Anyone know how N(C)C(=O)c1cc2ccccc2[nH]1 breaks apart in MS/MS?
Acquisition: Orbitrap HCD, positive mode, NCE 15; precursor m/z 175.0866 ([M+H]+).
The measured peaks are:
**ABUNDANT (30-100%)** 118.0647 [C8H8N+]
**LESS ABUNDANT (5-30%)** 58.0284 [C2H4NO+] 144.0440 [C9H6NO+] 175.0863 [C10H11N2O+]
